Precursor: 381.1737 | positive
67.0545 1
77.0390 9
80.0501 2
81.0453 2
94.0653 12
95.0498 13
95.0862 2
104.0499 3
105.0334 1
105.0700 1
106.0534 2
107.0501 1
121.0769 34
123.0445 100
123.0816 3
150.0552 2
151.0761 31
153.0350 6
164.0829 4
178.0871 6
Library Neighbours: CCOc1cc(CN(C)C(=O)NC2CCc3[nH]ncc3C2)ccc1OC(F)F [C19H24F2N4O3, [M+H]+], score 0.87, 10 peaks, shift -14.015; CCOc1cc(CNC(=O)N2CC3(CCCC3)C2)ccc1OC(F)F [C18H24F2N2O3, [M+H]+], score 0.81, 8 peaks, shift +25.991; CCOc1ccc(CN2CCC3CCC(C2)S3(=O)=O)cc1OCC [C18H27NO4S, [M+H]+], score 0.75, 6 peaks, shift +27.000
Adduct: [M+H]+
Neutral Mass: 380.1660
Formula: C18H22F2N4O3
Diagnostic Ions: 77.0390 = phenyl
Smiles: CCOc1cccc(CNC(=O)NC2CCc3[nH]ncc3C2)c1OC(F)F
Instrument: Bruker timsTOF Pro 2
Collision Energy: 60 eV
Ccs: 185.0
